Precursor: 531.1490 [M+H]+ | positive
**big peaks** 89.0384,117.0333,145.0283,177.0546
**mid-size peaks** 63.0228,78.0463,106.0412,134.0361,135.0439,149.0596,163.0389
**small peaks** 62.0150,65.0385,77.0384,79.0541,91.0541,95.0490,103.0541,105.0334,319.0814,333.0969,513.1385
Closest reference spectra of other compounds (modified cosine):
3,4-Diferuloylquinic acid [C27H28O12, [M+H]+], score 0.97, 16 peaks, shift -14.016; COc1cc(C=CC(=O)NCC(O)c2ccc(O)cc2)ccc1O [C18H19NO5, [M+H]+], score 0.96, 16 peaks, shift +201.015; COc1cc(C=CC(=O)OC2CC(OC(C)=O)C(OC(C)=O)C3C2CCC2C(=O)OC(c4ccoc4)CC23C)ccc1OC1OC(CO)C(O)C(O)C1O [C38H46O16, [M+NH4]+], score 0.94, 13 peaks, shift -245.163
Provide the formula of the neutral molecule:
C26H26O12
What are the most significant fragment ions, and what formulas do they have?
177.0546 C10H9O3+; 145.0283 C9H5O2+; 89.0384 C7H5+
Motif-indicating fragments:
177.0546 = feruloyl acylium; 163.0389 = caffeoyl acylium
What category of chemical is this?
Organic oxygen compounds / Organooxygen compounds
Biosynthesis-based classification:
Shikimates and Phenylpropanoids / Phenylpropanoids (C6-C3)
SMILES:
COc1cc(C=CC(=O)OC2CC(O)(C(=O)O)CC(O)C2OC(=O)C=Cc2ccc(O)c(O)c2)ccc1O
Best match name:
4-Caffeoyl-5-feruloylquinic acid
In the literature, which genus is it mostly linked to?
Coffea
Which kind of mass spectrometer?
Orbitrap ID-X, MSn scans merged into one pseudo-MS2
CE:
stepped or merged NCE 15/20/40/60
